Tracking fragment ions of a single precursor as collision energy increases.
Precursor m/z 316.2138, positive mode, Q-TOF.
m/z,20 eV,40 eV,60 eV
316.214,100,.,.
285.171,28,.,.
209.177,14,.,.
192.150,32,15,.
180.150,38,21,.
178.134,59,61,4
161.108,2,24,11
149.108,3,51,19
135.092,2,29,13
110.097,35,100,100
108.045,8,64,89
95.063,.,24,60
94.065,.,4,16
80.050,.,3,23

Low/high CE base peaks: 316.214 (C17H26N5O+) / 110.097 (C7H12N+).
ADDUCT	[M+H]+
FRAGMENTS	285.171 C16H21N4O+; 209.177 C11H21N4+; 192.150 C11H18N3+; 180.150 C10H18N3+; 178.134 C10H16N3+; 161.108 C10H13N2+; 149.108 C9H13N2+; 135.092 C8H11N2+
FORMULA	C17H25N5O
SMILES	Cc1cc[nH]c1C(=O)NCC1CCCN(C)C1c1ccnn1C
NAME	3-methyl-N-{[(2R,3S)-1-methyl-2-(1-methyl-1H-pyrazol-5-yl)piperidin-3-yl]methyl}-1H-pyrrole-2-carboxamide
